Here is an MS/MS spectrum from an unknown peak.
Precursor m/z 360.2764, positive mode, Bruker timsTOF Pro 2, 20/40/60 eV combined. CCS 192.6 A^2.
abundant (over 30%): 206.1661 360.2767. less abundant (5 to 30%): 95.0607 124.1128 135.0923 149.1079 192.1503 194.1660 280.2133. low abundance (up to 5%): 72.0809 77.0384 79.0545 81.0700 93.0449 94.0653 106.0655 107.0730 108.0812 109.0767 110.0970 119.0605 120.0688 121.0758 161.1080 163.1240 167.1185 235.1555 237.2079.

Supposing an [M+H]+ ion, M works out to 360.2764 - 1.0073 = 359.2691 Da.
Within 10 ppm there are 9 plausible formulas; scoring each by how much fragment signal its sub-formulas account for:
C17H34FN5O2 -1.5 ppm, 35%
C20H33N5O +1.7 ppm, 99%
C18H38N3O2P -2.9 ppm, 33%
C17H37N5OS -7.7 ppm, 33%
C20H38FNOS +9.2 ppm, 13%
The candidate C20H33N5O wins on explained fragment intensity; error +1.7 ppm, RDBE 7.
Product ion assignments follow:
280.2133 C14H26N5O+, loss of C6H8
206.1661 C12H20N3+, loss of C8H14N2O
194.1660 C11H20N3+, loss of C9H14N2O
192.1503 C11H18N3+, loss of C9H16N2O
149.1079 C9H13N2+, loss of C11H21N3O
135.0923 C8H11N2+, loss of C12H23N3O
124.1128 C8H14N+, loss of C12H20N4O
108.0812 C7H10N+, loss of C13H24N4O
95.0607 C5H7N2+, loss of C15H27N3O
Substructures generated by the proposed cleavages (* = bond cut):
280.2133 *NC(=O)N(C)CC1CCCN(CC)C1c1cnn(C)c1
206.1661 *CC1CCCN(CC)C1c1cnn(C)c1
194.1660 *C1CCCN(CC)C1c1cnn(C)c1
192.1503 *C1CCCN(CC)C1c1cnn(C)c1
The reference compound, CCN1CCCC(CN(C)C(=O)NC2C=CCCC2)C1c1cnn(C)c1, has the formula C20H33N5O.
